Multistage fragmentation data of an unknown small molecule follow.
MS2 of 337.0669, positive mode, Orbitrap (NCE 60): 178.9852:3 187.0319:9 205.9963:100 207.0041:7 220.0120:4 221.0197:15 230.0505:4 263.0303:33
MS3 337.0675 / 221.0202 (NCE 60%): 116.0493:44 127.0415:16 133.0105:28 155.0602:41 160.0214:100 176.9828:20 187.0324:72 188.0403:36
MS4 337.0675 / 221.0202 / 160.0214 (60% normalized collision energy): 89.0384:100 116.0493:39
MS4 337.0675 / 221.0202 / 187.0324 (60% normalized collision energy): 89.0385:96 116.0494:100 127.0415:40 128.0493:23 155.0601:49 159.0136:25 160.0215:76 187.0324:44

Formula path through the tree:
C15H17N2O3S2+, minus C5H8O3 gives C10H9N2S2+, minus CH3NS gives C9H6NS+
C15H17N2O3S2+, minus C5H8O3 gives C10H9N2S2+, minus H2S gives C10H7N2S+
- How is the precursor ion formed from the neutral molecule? [M+H]+
- Give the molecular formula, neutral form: C15H16N2O3S2
- Structure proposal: C(=O)(OCC)C1CCc2sc3ncnc(SCC(C)=O)c3c21
